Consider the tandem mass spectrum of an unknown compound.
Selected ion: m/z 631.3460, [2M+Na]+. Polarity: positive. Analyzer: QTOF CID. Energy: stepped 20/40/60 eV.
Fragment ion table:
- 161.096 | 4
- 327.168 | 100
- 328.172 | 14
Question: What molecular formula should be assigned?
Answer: C17H24N2O3
Question: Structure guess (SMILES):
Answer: COc1ccc(C(NC(=O)NC2(CO)CCC2)C2CC2)cc1
Question: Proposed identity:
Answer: 1-[cyclopropyl(4-methoxyphenyl)methyl]-3-[1-(hydroxymethyl)cyclobutyl]urea
